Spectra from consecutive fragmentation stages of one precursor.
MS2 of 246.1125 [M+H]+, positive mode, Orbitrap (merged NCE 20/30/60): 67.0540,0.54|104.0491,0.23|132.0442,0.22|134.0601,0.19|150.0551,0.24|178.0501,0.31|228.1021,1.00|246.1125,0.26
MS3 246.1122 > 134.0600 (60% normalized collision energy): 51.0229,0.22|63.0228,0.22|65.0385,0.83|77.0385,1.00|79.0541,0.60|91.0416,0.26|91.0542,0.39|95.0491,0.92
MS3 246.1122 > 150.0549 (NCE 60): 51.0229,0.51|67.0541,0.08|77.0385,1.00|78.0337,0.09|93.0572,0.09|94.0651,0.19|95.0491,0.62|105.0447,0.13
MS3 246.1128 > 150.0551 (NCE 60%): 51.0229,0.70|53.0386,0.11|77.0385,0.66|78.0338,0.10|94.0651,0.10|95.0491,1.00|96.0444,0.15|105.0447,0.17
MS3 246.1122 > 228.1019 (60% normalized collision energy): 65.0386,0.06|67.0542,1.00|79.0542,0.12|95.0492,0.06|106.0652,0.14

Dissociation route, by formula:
C14H16NO3+ -(C6H8O2)-> C8H8NO+
C14H16NO3+ -(C6H8O)-> C8H8NO2+
C14H16NO3+ -(C6H8O)-> C8H8NO2+
C14H16NO3+ -(H2O)-> C14H14NO2+
FORMULA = C14H15NO3
SMILES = Cc1ccc(NC(=O)C2CC=CC2)cc1C(=O)O
